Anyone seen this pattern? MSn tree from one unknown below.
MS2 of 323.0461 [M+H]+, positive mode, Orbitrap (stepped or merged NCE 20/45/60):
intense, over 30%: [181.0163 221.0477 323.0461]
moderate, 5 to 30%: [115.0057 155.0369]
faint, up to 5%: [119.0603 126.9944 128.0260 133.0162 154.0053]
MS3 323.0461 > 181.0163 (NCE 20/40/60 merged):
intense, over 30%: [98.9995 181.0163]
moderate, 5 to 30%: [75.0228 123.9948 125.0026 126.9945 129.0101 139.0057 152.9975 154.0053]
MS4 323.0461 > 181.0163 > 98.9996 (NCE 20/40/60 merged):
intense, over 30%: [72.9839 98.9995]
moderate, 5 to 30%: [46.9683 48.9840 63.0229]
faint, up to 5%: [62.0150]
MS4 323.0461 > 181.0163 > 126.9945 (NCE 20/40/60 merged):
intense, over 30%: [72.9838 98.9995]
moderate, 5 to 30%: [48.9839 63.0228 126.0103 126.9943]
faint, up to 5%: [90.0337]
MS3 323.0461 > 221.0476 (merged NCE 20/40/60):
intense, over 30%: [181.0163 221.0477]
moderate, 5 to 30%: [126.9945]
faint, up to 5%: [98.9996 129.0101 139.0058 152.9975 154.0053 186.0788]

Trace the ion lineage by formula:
C14H13Cl2N4O+ -(C6H7ClN2)-> C8H6ClN2O+ -(C2H2N2)-> C6H4ClO+
C14H13Cl2N4O+ -(C3H3ClN2)-> C11H10ClN2O+
1. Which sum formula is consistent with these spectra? C14H12Cl2N4O
2. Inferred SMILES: c1(Cl)cnn(CC2CN(c3nc4cc(Cl)ccc4o3)C2)c1
